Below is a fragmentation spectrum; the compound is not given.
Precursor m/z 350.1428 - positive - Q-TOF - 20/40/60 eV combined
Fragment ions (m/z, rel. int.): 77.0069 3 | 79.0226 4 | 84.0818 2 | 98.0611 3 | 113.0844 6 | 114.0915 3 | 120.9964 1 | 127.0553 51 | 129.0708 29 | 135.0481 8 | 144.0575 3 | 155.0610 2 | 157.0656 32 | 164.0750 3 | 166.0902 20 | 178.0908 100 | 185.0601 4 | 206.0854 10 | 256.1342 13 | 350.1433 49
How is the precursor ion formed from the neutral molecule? [M+H]+
Predicted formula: C18H23NO4S
Ring/double-bond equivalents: 8
Groups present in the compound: amide, benzene ring
SMILES: CCS(=O)(=O)CC(C)N(C)C(=O)COc1ccc2ccccc2c1
